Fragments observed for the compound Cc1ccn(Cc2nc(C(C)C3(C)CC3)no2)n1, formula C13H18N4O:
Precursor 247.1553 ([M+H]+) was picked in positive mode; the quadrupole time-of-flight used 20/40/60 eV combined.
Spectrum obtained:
strong (>30%): 95.061
medium (5-30%): 83.086 108.082 123.056 125.108 137.109 165.078 247.156
